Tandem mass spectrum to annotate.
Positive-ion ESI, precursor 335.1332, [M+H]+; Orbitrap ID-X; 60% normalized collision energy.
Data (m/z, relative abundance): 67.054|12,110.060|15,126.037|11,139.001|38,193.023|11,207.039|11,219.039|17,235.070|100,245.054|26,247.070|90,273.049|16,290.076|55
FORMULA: C16H19FN4OS
SMILES: c1(C2CCCN(C(=O)NCC)C2)nnc(-c2ccccc2F)s1
